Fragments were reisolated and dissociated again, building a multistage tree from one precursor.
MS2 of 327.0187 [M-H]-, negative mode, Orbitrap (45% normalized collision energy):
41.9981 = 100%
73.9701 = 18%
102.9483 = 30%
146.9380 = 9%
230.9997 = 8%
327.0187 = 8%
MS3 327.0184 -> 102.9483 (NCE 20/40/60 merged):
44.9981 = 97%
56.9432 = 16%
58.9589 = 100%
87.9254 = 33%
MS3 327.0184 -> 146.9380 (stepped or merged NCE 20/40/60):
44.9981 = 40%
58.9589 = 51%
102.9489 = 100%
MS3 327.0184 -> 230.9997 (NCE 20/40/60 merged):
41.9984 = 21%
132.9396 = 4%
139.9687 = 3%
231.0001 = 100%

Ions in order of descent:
C11H11ClF3N2O2S- -(C3H3F3)-> C8H8ClN2O2S-
{"formula": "C11H12ClF3N2O2S", "smiles": "O=C(c1s[nH]c(=O)c1Cl)N(CCC(F)(F)F)CC1CC1"}
